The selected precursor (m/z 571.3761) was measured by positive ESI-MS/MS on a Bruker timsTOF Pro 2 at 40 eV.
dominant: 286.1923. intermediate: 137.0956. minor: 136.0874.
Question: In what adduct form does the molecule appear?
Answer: [2M+H]+
Question: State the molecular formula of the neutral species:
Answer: C17H23N3O
Question: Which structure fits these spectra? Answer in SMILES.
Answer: CC(C)(C)c1ccc(OCc2nnc3n2CCCC3)cc1
